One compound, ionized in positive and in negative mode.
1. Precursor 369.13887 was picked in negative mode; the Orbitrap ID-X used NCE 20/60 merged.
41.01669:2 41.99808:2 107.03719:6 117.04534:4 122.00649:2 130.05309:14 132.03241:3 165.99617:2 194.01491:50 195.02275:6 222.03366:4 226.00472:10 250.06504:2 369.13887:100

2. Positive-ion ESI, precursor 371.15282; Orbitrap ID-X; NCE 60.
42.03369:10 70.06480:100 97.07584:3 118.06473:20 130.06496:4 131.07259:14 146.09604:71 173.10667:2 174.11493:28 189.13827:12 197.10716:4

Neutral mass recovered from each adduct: 370.1461 from 369.13887 as [M-H]-; 370.1455 from 371.15282 as [M+H]+.
formula	C19H22N4O2S
fragments	from the [M+H]+ precursor, 174.11493 C11H14N2+; 146.09604 C10H12N+; 131.07259 C9H9N+; 118.06473 C8H8N+; 70.06480 C4H8N+
smiles	Cc1ccccc1N1CCN(CC2=NS(=O)(=O)c3ccccc3N2)CC1
